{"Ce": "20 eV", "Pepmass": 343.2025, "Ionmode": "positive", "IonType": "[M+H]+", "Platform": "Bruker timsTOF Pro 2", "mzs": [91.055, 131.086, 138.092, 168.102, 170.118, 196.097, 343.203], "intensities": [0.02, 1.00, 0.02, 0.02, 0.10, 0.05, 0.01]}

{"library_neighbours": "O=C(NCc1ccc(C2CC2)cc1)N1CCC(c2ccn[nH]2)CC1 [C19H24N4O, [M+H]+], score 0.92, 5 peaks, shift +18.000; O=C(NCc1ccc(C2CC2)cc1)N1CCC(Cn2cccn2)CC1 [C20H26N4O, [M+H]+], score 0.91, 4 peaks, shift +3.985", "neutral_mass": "342.1943", "formula": "C20H26N2O3", "fragments": "196.097 C10H14NO3+, 170.118 C9H16NO2+, 131.086 C10H11+", "groups": "ester, methoxy, urea, benzene ring, piperidine", "smiles": "COC(=O)C1CC12CCN(C(=O)NCc1ccc(C3CC3)cc1)CC2"}
